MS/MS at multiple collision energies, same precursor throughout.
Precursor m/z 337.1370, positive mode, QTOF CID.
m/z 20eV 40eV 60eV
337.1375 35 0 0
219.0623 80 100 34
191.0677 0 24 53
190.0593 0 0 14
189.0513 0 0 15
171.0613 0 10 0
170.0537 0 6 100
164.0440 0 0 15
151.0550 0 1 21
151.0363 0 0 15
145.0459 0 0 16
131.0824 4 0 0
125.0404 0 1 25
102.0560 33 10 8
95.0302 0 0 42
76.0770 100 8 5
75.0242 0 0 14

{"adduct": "[M+H]+", "fragments": "219.0623 C13H9F2O+, 191.0677 C12H9F2+, 190.0593 C12H8F2+, 189.0513 C12H7F2+, 102.0560 C4H8NO2+, 76.0770 C3H10NO+", "formula": "C17H18F2N2O3", "smiles": "CN(CCO)C(=O)NCc1ccc(Oc2ccccc2F)c(F)c1"}
